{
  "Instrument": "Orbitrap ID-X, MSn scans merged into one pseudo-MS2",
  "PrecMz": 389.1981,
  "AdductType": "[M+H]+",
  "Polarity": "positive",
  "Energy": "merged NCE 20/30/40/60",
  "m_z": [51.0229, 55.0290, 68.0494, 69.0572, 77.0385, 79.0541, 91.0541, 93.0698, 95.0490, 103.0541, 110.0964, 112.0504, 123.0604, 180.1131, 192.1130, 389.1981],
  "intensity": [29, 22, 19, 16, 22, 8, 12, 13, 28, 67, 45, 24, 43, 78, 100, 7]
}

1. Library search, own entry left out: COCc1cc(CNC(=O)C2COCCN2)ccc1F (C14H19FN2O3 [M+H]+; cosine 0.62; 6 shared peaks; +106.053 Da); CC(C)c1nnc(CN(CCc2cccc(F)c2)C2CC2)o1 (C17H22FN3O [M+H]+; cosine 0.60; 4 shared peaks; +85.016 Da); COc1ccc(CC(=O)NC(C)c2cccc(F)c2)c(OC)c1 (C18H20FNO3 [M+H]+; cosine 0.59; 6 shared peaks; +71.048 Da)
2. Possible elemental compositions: C20H25FN4O3 (-0.6 ppm), C15H28N6O4S (+4.0 ppm), C15H29ClN8S (-4.2 ppm); 44 CHNOPSFCl formulas within 5 ppm
3. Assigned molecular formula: C20H25FN4O3
4. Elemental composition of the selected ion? C20H26FN4O3+
5. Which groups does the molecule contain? amide, benzene ring, pyrrolidine, aryl fluoride
6. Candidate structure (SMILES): Cn1c(C2C(C3CC3)CCN2C(=O)COCCc2cccc(F)c2)n[nH]c1=O
